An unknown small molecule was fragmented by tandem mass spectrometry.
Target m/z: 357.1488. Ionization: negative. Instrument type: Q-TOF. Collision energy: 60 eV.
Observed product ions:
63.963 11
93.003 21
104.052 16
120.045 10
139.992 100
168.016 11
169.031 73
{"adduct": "[M+HCOO]-", "neutral_mass": "312.1508", "precursor_ion": "C16H25N2O5S-", "fragments": "139.992 C6H4O2S-; 104.052 C7H6N-; 93.003 C2H5O2S-; 63.963 O2S-", "formula": "C15H24N2O3S", "rdbe": "5", "groups": "amide; sulfone; aniline nitrogen; benzene ring", "smiles": "CC(C)(C)NC(=O)CN(C)c1ccc(S(=O)(=O)CC)cc1", "name": "N-tert-butyl-2-{[4-(ethanesulfonyl)phenyl](methyl)amino}acetamide"}
